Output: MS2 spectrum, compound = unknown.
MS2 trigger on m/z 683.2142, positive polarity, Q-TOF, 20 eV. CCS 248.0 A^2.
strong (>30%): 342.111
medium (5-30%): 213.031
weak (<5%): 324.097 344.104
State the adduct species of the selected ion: [2M+H]+
Which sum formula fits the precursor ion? C32H41Cl2N2O10+
For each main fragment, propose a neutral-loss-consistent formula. 342.111 C16H21ClNO5+; 213.031 C10H10ClO3+
Label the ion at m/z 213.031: C10H10ClO3+
So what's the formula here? C16H20ClNO5
Rings/DBs: 7
Key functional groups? carboxylic acid, amide, methoxy, benzene ring, piperidine, aryl chloride
Identify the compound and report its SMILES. CCOc1c(Cl)cc(C(=O)N2CCCCC2C(=O)O)cc1OC
